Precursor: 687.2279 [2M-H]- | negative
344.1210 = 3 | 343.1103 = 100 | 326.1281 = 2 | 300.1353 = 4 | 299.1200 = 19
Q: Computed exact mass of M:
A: 344.1172
Q: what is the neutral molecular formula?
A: C18H17FN2O4
Q: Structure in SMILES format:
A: O=C(O)c1ccc(C(=O)N2CCC(Oc3ccc(F)cc3)CC2)cn1
Q: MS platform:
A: Bruker timsTOF Pro 2
Q: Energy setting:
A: stepped 20/40/60 eV
Q: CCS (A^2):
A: 266.6
